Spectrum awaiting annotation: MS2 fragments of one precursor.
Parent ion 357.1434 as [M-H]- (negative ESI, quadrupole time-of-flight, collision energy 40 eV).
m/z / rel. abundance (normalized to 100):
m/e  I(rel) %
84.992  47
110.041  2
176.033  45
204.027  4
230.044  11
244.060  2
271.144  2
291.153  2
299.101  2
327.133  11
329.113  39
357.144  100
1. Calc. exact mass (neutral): 358.1504
2. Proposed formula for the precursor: C17H20F3N2O3-
3. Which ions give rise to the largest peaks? 329.113 C15H16F3N2O3-, 176.033 C7H5F3NO-, 84.992 CF3O-
4. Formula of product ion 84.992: CF3O-
5. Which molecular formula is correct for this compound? C17H21F3N2O3
6. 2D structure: O=C(Nc1cccc(OC(F)(F)F)c1)C1COCCN1CC1CCC1
